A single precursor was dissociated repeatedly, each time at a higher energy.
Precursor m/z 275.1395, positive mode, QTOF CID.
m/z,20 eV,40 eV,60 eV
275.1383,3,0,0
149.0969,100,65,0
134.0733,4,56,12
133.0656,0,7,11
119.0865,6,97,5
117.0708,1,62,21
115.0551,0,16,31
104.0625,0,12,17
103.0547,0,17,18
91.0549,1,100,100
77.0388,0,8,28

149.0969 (C10H13O+) dominates at low energy and 91.0549 (C7H7+) at high energy.
Precursor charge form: [M+H]+. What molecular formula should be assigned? C15H18N2O3. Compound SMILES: COc1ccc(C)cc1CCNC(=O)c1cc(C)no1.
